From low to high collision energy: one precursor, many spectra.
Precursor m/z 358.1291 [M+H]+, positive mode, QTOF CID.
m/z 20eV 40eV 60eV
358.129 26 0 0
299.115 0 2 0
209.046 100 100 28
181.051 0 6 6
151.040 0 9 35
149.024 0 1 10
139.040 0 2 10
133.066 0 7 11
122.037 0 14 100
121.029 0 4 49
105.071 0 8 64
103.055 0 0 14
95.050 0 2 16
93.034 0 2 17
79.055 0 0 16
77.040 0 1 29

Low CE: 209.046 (C10H9O5+) most intense. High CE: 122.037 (C7H6O2+) most intense.
Which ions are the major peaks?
209.046 C10H9O5+; 151.040 C8H7O3+; 149.024 C8H5O3+; 133.066 C9H9O+; 122.037 C7H6O2+; 121.029 C7H5O2+; 105.071 C8H9+; 103.055 C8H7+
Deduce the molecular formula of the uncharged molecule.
C19H19NO6
Which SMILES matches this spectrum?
COc1ccc(C(=O)NC2COc3ccccc3C2)cc1OCC(=O)O
Name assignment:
2-{5-[(3,4-dihydro-2H-1-benzopyran-3-yl)carbamoyl]-2-methoxyphenoxy}acetic acid
